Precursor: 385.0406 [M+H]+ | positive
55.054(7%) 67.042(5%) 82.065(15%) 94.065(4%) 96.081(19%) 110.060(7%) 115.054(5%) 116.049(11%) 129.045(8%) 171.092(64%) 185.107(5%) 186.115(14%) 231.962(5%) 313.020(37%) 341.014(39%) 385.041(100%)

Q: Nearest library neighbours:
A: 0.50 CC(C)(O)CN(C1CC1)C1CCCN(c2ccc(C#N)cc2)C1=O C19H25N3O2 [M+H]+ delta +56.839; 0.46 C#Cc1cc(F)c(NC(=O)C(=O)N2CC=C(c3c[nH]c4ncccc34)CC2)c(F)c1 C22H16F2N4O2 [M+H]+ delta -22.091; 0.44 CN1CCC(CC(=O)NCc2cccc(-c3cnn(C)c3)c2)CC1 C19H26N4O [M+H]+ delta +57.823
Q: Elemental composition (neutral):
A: C15H17IN2O2
Q: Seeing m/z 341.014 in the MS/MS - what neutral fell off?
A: C2H4O
Q: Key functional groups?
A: lactam; benzene ring; morpholine
Q: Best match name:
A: 1-(4-Iodophenyl)-3-morpholino-5,6-dihydropyridin-2(1H)-one
Q: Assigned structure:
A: O=C1C(N2CCOCC2)=CCCN1c1ccc(I)cc1
Q: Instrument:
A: Orbitrap ID-X, MSn scans merged into one pseudo-MS2
Q: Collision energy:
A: stepped or merged NCE 20/40/45/60
